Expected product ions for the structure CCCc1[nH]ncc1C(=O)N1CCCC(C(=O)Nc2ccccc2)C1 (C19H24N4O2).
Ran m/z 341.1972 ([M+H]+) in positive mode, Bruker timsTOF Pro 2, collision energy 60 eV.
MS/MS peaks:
strong (above 30% of base peak):
84.0814 [C5H10N+]	109.0404 [C5H5N2O+]	137.0719 [C7H9N2O+]
medium (5-30%):
81.0452 [C4H5N2+]	92.0499 [C6H6N+]	108.0325 [C5H4N2O+]	109.0768 [C6H9N2+]	119.0612 [C7H7N2+]	120.0449 [C7H6NO+]
weak (below 5%):
80.0496 [C5H6N+]	107.0611 [C6H7N2+]	112.0765 [C6H10NO+]
CCS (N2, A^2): 184.1
